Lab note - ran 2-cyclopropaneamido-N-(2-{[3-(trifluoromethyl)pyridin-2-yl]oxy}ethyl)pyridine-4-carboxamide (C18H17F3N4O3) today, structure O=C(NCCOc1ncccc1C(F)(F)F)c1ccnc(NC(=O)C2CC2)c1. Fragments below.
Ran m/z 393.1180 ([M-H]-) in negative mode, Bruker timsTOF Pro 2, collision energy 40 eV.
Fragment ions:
mz,intensity,formula
162.0173,100,C6H3F3NO-
230.0939,48,C12H12N3O2-
200.0818,19,C11H10N3O-
162.0683,11,
142.0097,11,
160.0628,8,C9H8N2O-
117.0235,4,
133.0405,4,C7H5N2O-
185.0705,3,
132.0577,3,
114.0149,3,C5H2F2N-
CCS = 200.1
